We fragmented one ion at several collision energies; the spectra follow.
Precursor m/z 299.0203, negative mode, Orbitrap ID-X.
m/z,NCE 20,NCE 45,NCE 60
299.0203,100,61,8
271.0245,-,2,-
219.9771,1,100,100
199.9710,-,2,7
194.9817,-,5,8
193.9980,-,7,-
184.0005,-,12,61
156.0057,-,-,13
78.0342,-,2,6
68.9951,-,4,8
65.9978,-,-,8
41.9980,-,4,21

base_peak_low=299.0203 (C13H7ClF3N2O-); base_peak_high=219.9771 (C8H2ClF3NO-)
{"adduct": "[M-H]-", "formula": "C13H8ClF3N2O", "smiles": "N(C(=O)c1ccncc1)c1cc(Cl)ccc1C(F)(F)F", "name": "N-[5-chloro-2-(trifluoromethyl)phenyl]isonicotinamide"}
